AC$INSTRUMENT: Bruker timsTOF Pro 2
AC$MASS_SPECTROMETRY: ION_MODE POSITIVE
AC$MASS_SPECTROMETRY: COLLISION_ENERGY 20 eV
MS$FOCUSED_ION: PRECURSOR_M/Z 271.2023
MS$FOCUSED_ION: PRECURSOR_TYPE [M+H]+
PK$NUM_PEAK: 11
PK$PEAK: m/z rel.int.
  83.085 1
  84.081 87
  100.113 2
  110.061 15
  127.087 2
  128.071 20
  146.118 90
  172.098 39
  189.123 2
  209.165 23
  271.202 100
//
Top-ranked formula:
C14H26N2O3
Can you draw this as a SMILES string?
O=C(NCC1(C)CCC1)N1CCCC(OCCO)C1
